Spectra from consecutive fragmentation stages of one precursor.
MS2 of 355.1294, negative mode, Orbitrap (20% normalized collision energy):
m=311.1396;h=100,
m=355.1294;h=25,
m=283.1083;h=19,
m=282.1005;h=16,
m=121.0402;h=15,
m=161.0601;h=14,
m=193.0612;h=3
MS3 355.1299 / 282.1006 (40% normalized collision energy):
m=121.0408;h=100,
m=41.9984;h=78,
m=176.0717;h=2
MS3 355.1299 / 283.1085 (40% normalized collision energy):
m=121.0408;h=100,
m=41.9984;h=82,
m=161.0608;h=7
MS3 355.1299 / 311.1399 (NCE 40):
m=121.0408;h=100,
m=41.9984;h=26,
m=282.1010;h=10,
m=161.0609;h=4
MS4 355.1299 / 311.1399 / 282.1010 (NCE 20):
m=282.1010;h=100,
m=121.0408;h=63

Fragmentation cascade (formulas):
C19H19N2O5-, minus C3H5O2 gives C16H14N2O3-
C19H19N2O5-, minus C3H4O2 gives C16H15N2O3-
C19H19N2O5-, minus CO2 gives C18H19N2O3-, minus C2H5 gives C16H14N2O3-
1. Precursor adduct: [M-H]-
2. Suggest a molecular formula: C19H20N2O5
3. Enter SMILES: CCOc1cc2c(cc1CNC(=O)c1cccc(C(=O)O)n1)OC(C)C2
